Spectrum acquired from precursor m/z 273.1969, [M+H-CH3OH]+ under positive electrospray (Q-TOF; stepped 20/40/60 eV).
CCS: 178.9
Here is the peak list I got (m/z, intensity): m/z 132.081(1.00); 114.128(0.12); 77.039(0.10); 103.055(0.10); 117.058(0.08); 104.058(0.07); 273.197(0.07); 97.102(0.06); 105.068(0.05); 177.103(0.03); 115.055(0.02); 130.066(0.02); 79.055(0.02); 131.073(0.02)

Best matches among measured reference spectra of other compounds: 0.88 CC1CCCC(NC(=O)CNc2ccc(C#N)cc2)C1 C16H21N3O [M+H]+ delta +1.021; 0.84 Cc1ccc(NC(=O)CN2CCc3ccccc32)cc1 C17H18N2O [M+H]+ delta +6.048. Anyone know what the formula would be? C18H28N2O2. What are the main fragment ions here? 132.081 C9H10N+, 117.058 C8H7N+, 114.128 C7H16N+, 103.055 C8H7+, 77.039 C6H5+. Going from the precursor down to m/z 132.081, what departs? C8H15NO. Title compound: 2-{[3-(1-methoxyethyl)phenyl]amino}-N-(2-methylcyclohexyl)acetamide. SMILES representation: COC(C)c1cccc(NCC(=O)NC2CCCCC2C)c1.
